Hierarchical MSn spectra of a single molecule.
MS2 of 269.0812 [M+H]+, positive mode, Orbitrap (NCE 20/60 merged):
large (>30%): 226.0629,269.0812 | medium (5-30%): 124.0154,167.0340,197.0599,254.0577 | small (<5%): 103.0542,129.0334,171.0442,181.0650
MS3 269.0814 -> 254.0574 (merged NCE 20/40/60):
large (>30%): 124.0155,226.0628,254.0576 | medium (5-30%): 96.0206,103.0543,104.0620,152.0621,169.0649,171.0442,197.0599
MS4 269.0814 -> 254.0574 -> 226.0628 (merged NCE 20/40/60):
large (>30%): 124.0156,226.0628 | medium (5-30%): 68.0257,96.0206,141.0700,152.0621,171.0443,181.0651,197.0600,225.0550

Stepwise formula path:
C16H13O4+ -(CH3)-> C15H10O4+ -(CO)-> C14H10O3+
{"formula": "C16H12O4", "smiles": "COc1cc(O)c2c(=O)cc(-c3ccccc3)oc2c1", "name": "Tectochrysin", "reported_from": "Kaempferia parviflora, Alpinia oxyphylla and 27 more"}
